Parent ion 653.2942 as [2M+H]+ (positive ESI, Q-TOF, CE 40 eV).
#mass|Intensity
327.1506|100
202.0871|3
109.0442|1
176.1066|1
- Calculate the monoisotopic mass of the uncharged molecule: 326.1431
- Assigned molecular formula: C19H19FN2O2
- Identity: N-[(2-fluorophenyl)methyl]-4-(2-oxopiperidin-1-yl)benzamide
- Suggested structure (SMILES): c1cc(C(=O)NCc2ccccc2F)ccc1N1CCCCC1=O
